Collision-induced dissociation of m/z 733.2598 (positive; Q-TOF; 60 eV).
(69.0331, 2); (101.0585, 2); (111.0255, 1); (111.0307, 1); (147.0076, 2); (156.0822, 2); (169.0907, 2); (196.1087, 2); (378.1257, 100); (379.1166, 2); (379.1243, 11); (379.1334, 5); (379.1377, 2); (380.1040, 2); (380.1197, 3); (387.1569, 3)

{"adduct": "[2M+Na]+", "formula": "C19H21N3O2S", "smiles": "CCCn1nc(C(=O)N(C)Cc2sccc2C)c2ccccc2c1=O"}
